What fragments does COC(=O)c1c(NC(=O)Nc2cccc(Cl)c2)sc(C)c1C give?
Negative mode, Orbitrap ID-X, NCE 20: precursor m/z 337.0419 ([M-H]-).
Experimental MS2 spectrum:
mz_values = [184.0428, 152.0168, 126.0109]
intensity_values = [100, 85, 6]
